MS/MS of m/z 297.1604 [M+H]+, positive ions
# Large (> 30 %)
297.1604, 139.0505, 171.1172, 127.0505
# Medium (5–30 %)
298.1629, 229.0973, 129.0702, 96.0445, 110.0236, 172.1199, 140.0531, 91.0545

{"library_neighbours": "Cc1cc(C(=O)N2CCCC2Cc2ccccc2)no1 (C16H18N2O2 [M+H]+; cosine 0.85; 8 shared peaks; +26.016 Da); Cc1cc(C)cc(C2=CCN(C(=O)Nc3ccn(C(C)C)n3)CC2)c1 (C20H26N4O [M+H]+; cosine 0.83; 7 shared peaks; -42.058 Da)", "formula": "C18H20N2O2", "smiles": "Cc1cc(C(=O)N2CC(c3ccccc3)C3CCCC32)no1", "name": "5-methyl-3-{3-phenyl-octahydrocyclopenta[b]pyrrole-1-carbonyl}-1,2-oxazole", "instrument": "Bruker timsTOF Pro 2", "collision_energy": "20 eV", "ccs": "169.8"}
